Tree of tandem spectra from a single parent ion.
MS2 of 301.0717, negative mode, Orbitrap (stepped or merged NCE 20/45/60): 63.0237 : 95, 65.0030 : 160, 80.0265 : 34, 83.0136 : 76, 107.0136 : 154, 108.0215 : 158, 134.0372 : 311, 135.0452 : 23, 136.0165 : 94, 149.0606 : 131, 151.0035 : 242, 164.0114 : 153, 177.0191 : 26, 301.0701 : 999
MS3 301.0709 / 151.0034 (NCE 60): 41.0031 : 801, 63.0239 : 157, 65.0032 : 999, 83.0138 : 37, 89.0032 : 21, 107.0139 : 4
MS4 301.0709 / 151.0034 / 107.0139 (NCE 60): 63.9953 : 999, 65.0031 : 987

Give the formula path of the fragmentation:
C16H13O6-, minus C9H10O2 gives C7H3O4-, minus CO2 gives C6H3O2-
ADDUCT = [M-H]-
FORMULA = C16H14O6
CLASS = O-methylated flavonoids
NP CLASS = Shikimates and Phenylpropanoids > Flavonoids > Flavanones
SMILES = COc1cc(C2CC(=O)c3c(O)cc(O)cc3O2)ccc1O
NAME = Homoeriodictyol
REPORTED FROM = Eriodictyon californicum, Viscum angulatum, among others
